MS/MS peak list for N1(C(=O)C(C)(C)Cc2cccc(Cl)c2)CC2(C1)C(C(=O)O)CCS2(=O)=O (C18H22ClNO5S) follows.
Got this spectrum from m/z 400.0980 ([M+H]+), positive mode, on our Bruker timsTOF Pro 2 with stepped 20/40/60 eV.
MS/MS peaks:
125.0157=100%,167.0626=46%,400.0984=21%,206.0486=9%,139.0313=6%,153.0010=5%,89.0391=3%,97.0112=2%
